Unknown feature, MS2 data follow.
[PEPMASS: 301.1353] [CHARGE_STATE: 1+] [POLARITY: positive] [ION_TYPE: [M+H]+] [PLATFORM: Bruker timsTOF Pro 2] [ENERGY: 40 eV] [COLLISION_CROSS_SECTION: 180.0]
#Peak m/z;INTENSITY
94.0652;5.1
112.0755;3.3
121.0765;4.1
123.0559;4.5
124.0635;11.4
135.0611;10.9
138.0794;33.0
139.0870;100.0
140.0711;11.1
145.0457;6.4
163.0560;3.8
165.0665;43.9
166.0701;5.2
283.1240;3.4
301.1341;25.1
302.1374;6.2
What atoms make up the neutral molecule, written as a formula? C17H17FN2O2
Output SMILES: Cc1cc(=O)n(C)cc1NC(=O)C1CC1c1ccc(F)cc1
